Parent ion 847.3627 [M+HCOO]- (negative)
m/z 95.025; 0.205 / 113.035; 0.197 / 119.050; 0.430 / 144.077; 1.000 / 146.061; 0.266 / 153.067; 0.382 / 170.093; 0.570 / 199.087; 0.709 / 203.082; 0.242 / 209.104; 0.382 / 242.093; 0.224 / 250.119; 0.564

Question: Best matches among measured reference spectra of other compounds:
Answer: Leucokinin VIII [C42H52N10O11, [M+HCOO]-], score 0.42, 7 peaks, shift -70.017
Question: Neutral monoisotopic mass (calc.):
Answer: 802.3650
Question: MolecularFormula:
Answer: C40H50N8O10
Question: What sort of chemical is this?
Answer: Amino acids, peptides, and analogues
Question: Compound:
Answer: Dermorphin
Question: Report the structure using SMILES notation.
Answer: CC(NC(=O)C(N)Cc1ccc(O)cc1)C(=O)NC(Cc1ccccc1)C(=O)NCC(=O)NC(Cc1ccc(O)cc1)C(=O)N1CCCC1C(=O)NC(CO)C(N)=O
Question: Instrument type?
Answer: Orbitrap ID-X
Question: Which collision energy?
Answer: NCE 60%
